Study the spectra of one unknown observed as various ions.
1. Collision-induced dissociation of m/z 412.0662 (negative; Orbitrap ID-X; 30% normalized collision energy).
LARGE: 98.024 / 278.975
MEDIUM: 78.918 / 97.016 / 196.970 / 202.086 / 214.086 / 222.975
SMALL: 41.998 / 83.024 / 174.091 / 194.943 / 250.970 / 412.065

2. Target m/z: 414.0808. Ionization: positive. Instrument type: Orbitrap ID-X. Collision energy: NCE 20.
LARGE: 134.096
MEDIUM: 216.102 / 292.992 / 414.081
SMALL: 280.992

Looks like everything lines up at 413.0735 from 412.0662 as [M-H]-; 413.0735 from 414.0808 as [M+H]+ neutral.
- Molecular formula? C20H20BrN3O2
- Which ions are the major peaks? from the [M-H]- precursor, 278.975 C11H8BrN2O2-, 202.086 C12H12NO2-, 196.970 C7H6BrN2-, 98.024 C4H4NO2-, 78.918 Br-
- SMILES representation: Cc1ccc(N2CC(C(=O)NN=Cc3ccc(Br)cc3)CC2=O)c(C)c1
- Substance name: N'-[(E)-(4-bromophenyl)methylidene]-1-(2,4-dimethylphenyl)-5-oxopyrrolidine-3-carbohydrazide
